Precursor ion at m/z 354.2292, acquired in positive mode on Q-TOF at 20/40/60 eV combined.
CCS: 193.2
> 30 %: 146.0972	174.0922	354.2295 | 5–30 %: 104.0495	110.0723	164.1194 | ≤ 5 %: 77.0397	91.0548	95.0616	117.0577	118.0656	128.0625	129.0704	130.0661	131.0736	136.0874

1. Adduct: [M+H]+
2. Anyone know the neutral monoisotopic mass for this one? 353.2216
3. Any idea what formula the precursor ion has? C20H28N5O+
4. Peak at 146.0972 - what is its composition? C10H12N+
5. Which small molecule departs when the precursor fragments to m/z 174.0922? C9H16N4
6. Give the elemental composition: C20H27N5O
7. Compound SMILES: Cn1ccnc1N1CCC(NC(=O)c2cccc(N3CCCC3)c2)CC1
